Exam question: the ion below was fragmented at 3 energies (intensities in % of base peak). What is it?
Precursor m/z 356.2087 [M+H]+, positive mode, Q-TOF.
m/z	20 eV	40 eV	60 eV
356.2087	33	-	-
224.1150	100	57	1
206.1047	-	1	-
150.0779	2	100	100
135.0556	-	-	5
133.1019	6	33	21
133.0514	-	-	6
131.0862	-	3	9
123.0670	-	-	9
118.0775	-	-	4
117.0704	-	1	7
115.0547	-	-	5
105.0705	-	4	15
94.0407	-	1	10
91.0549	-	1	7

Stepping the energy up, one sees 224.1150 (C9H14N5O2+) lose its lead to 150.0779 (C6H8N5+).
Fragments: 224.1150 C9H14N5O2+, 150.0779 C6H8N5+, 133.1019 C10H13+, 105.0705 C8H9+
Formula: C19H25N5O2
Smiles: Cc1ccc(C)c(C(C)N(C)c2ncnc3c2ncn3C(CO)CO)c1
